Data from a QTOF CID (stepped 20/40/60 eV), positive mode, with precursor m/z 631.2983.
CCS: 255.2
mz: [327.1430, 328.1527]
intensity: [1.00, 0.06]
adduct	[2M+Na]+
neutral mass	304.1535
formula	C15H20N4O3
precursor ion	C30H40N8NaO6+
fragments	327.1430 C15H20N4NaO3+
rdbe	8
